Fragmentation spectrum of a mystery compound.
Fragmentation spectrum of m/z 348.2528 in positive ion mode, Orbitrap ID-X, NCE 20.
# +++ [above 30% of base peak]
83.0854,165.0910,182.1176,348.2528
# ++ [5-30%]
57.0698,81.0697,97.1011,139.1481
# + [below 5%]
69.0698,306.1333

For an [M+H]+ ion, the uncharged species has mass 348.2528 - 1.0073 = 347.2455 Da.
Only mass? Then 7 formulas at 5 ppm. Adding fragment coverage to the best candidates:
C19H35F2NS -0.9 ppm, 34%
C16H34ClN5O +1.0 ppm, 34%
C15H34N5O2P +1.5 ppm, 67%
C21H33NO3 -1.5 ppm, 99%
C14H30FN7O2 +2.9 ppm, 67%
Fragments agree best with C21H33NO3, which has 6 rings plus double bonds and a -1.5 ppm error.
Formulas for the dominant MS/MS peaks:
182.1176 C10H16NO2+, loss of C11H18O
165.0910 C10H13O2+, loss of C11H21NO
139.1481 C10H19+, loss of C11H15NO3
97.1011 C7H13+, loss of C14H21NO3
83.0854 C6H11+, loss of C15H23NO3
The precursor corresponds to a C21H33NO3 species with structure CCCCC1CCC(C(=O)NCCc2ccc(OC)c(OC)c2)CC1.
